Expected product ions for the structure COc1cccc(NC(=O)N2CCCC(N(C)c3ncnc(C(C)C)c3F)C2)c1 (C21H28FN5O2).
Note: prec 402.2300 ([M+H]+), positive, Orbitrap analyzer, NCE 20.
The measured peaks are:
84.0806	27	C5H10N+
170.1088	34	C8H13FN3+
233.1284	10	C13H17N2O2+
253.1823	87	C13H22FN4+
279.1617	31	C14H20FN4O+
402.2298	100	C21H29FN5O2+
